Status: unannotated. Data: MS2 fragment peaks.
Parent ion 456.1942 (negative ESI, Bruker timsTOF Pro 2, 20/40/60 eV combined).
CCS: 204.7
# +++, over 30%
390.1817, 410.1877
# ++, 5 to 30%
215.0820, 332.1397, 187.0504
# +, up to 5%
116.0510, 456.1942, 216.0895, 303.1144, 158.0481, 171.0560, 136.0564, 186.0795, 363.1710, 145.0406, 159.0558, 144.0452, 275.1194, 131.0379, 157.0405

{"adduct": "[M+HCOO]-", "formula": "C23H26FN3O3", "smiles": "O=C(NC1CC1)c1cccc(CNC(=O)C(c2ccccc2F)N2CCOCC2)c1"}
